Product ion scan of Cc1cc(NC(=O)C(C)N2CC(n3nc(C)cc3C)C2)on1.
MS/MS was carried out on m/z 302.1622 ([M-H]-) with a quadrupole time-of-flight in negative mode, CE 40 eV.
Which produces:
65.9992   22
95.0622   999
97.0411   224
99.0572   23
111.0335   23
139.0511   76
180.0779   358
